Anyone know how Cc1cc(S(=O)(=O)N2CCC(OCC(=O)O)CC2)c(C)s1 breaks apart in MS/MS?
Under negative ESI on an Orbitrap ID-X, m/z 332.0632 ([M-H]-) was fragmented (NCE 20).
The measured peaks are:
below 5%: m/z 129.055 [C6H9O3-], 274.057 [C11H16NO3S2-]
5-30%: m/z 75.008 [C2H3O3-], 190.000 [C6H8NO2S2-]
above 30% of base peak: m/z 332.062 [C13H18NO5S2-]
